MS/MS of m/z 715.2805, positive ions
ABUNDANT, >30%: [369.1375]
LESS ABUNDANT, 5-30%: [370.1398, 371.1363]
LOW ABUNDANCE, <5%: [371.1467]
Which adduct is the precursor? [2M+Na]+
What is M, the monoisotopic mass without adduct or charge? 346.1463
Neutral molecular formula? C17H22N4O2S
Instrument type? Bruker timsTOF Pro 2
Collision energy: 40 eV
CCS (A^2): 272.7
